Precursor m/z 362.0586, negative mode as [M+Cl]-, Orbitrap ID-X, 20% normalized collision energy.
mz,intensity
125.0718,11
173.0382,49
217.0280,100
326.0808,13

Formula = C13H17N3O5S
Precursor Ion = C13H17ClN3O5S-
Fragments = 326.0808 C13H16N3O5S-; 125.0718 C6H9N2O-
Groups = ester, sulfonamide
Name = (3,5-DIMETHYL-4-ISOXAZOLYL)METHYL 2-ETHYL-5-METHYL-2H-1,2,6-THIADIAZINE-4-CARBOXYLATE 1,1-DIOXIDE
Smiles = O(Cc1c(C)noc1C)C(=O)C1=CN(CC)S(=O)(=O)N=C1C
